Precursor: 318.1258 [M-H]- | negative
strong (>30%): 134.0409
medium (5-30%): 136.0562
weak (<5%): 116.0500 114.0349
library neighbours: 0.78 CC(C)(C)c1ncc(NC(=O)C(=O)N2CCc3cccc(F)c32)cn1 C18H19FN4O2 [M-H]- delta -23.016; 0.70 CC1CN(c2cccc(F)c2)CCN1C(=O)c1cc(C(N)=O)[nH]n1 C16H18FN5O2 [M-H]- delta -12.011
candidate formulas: C16H18FN3O3 (-0.4 ppm), C19H17N3O2 (+3.1 ppm), C10H23ClFN3O5 (+6.4 ppm); 43 CHNOPSFCl formulas within 10 ppm
formula: C16H18FN3O3
precursor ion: C16H17FN3O3-
fragments: 136.0562 C8H7FN-; 134.0409 C8H5FN-; 116.0500 C8H6N-; 114.0349 C8H4N-
smiles: Cn1cc(C2CN(C(C(=O)O)c3ccc(F)cc3)CCO2)cn1
instrument: Bruker timsTOF Pro 2
collision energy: 60 eV
ccs: 197.6
